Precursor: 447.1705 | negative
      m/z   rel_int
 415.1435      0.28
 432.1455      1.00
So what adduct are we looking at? [M-H]-
Which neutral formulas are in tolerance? C24H25ClN6O (-0.1 ppm), C15H26F5N6O2P (+0.6 ppm), C29H27ClF2 (+1.9 ppm), C12H27F3N10OS2 (+3.3 ppm); 105 CHNOPSFCl formulas within 5 ppm
Top-ranked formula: C24H25ClN6O
Which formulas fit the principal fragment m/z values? 432.1455 C23H21ClN6O-; 415.1435 C23H20ClN6-
Please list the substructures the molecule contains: methoxy, primary amine, aniline nitrogen, benzene ring, indole, piperidine, pyrimidine
Resolved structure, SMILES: COc1cc(N2CCC(N)CC2)ccc1Nc1ncc(Cl)c(-c2c[nH]c3ccccc23)n1
MS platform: Orbitrap ID-X
Collision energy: NCE 45%
